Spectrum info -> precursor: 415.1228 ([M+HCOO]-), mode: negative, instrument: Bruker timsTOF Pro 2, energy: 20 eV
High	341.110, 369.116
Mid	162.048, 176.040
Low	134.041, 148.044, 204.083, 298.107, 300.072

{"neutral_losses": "CH2O2 (formic acid from the adduct) to 369.116", "formula": "C19H16F2N4O2", "smiles": "O=C(NC1CCCOc2cc(F)ccc21)c1cn(-c2ccc(F)cc2)nn1"}
